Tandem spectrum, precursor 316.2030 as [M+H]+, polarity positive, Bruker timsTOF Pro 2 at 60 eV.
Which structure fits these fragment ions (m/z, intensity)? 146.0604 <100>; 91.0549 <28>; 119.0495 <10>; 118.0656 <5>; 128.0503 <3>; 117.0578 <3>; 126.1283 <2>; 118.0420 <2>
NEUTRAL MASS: 315.1947
PRECURSOR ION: C18H26N3O2+
FRAGMENTS: 146.0604 C9H8NO+, 128.0503 C9H6N+, 119.0495 C8H7O+, 118.0656 C8H8N+, 91.0549 C7H7+
DIAGNOSTIC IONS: 91.0549 = benzyl/tropylium
FORMULA: C18H25N3O2
RDBE: 8
GROUPS: amide; lactam; tertiary amine; benzene ring; pyrrolidine
SMILES: C(CN1CCC(C)(C)C1)NC(=O)CN1Cc2ccccc2C1=O
NAME: N-[2-(3,3-dimethylpyrrolidin-1-yl)ethyl]-2-(1-oxo-2,3-dihydro-1H-isoindol-2-yl)acetamide
